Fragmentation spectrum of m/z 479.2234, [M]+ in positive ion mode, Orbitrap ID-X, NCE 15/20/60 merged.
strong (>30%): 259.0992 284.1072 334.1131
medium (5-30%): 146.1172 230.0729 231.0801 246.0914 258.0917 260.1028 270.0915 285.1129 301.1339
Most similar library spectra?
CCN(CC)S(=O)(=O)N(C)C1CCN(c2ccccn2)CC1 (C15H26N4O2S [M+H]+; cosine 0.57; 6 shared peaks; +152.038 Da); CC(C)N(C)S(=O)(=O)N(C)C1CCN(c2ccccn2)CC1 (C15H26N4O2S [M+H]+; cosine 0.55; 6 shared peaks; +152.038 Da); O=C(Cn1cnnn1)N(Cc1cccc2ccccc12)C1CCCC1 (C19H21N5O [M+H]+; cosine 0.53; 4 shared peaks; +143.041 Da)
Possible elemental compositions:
C27H33N3O3S (-0.7 ppm), C20H27F6N7 (+1.5 ppm), C21H35ClF5NO3 (+2.9 ppm); 96 CHNOPSFCl formulas within 5 ppm
Formula:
C27H33N3O3S
Main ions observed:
334.1131 C20H18N2OS+; 284.1072 C20H14NO+; 259.0992 C18H13NO+
Which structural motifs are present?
ester; amide; methoxy; primary amine; aniline nitrogen; thiol; benzene ring
Can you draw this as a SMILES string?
COC(=O)C(CC(C)C)NC(=O)c1ccc(NCC(N)CS)cc1-c1cccc2ccccc12
